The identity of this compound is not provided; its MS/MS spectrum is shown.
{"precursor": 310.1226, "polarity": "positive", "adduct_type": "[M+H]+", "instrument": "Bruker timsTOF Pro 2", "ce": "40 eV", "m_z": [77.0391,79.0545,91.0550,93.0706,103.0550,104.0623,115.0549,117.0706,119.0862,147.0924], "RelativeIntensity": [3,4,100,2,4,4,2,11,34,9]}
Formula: C14H19N3O3S
Smiles: CCCc1ccc(S(=O)(=O)Nc2nnc(CCC)o2)cc1
